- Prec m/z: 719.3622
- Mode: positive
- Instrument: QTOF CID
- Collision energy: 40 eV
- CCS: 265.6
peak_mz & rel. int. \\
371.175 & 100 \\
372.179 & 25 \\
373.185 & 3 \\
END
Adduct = [2M+Na]+
Neutral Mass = 348.1849
Formula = C19H25FN2O3
Precursor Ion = C38H50F2N4NaO6+
Fragments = 371.175 C19H25FN2NaO3+
